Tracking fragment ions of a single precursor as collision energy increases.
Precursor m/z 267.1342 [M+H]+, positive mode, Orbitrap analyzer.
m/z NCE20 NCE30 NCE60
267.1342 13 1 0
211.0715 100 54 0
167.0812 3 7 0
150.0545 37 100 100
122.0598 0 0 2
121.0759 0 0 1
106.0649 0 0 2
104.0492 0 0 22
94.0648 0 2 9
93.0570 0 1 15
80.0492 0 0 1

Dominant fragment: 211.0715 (C9H11N2O4+) at low energy, 150.0545 (C8H8NO2+) at high energy.
1. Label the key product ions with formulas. 211.0715 C9H11N2O4+, 150.0545 C8H8NO2+, 104.0492 C7H6N+, 93.0570 C6H7N+
2. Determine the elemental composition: C13H18N2O4
3. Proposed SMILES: C(c1ccncc1)C(NC(=O)OC(C)(C)C)C(=O)O
